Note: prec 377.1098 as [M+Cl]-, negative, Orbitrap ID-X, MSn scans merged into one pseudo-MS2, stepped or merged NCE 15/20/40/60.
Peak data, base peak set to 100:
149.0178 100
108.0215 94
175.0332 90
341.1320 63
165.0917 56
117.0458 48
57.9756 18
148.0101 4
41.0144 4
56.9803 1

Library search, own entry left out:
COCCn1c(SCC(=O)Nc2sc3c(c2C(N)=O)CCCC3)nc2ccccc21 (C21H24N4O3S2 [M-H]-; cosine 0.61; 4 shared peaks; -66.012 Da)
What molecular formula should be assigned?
C19H22N2O2S
Can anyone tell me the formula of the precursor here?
C19H22ClN2O2S-
Which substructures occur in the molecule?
thioether; benzene ring; imidazole
Canonical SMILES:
CCC(C)Oc1ccc(OCCSc2nc3ccccc3[nH]2)cc1
